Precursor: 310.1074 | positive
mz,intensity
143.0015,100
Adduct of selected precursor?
[M+H]+
Mass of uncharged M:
309.0993
Elemental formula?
C13H16ClN5O2
Translate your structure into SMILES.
Cn1cc(Cl)c(C(=O)NC2CCCC2Oc2cn[nH]c2)n1
Which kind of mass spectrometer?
Bruker timsTOF Pro 2
CE:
40 eV
Collision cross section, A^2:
169.9
